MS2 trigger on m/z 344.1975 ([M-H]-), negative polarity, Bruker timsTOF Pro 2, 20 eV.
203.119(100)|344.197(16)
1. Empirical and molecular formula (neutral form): C19H27N3O3
2. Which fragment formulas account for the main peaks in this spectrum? 203.119 C12H15N2O-
3. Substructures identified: amide; benzene ring
4. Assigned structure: CCNC(=O)CCCC(=O)Nc1ccc(C(=O)NC2CCCC2)cc1
